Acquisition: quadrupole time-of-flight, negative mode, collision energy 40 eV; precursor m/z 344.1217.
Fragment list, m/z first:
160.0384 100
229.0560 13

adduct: [M+HCOO]-
formula: C14H16F3N3O
smiles: NC1CC12CC(NC(=O)Cc1cccc(C(F)(F)F)n1)C2
